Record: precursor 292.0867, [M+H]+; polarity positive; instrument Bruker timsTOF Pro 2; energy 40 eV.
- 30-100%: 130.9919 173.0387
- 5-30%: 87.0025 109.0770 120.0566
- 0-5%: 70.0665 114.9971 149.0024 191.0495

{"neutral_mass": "291.0790", "fragments": "173.0387 C6H9N2O2S+; 130.9919 C3H3N2O2S+; 109.0770 C6H9N2+", "formula": "C12H13N5O2S", "rdbe": "9", "smiles": "CC(C)n1cnc(S(=O)(=O)Nc2cc(C#N)ccn2)c1"}
